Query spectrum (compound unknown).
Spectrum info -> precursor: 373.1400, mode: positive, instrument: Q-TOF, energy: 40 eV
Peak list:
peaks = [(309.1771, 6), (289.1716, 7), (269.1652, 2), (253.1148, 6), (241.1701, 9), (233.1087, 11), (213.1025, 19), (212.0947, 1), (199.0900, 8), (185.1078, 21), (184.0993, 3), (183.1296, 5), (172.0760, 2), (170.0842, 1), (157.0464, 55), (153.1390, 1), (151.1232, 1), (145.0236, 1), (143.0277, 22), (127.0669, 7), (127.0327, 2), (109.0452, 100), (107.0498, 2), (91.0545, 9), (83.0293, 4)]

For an [M+H]+ ion, the uncharged species has mass 373.1400 - 1.0073 = 372.1327 Da.
Mass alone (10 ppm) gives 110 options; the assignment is C17H22F2N2O3S, error +2.2 ppm, RDBE 7.
How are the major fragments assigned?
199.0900 C9H15N2OS+, loss of C8H8F2O2
157.0464 C8H7F2O+, loss of C9H16N2O2S
143.0277 C5H7N2OS+, loss of C12H16F2O2
109.0452 C7H6F+, loss of C10H17FN2O3S
91.0545 C7H7+, loss of C10H16F2N2O3S; benzyl/tropylium
Substructures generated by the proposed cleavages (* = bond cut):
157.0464 *Cc1ccccc1OC(F)F
91.0545 *Cc1ccccc1*
Answer: C17H22F2N2O3S, CCCCn1c(S(=O)(=O)Cc2ccccc2OC(F)F)nc(C)c1C
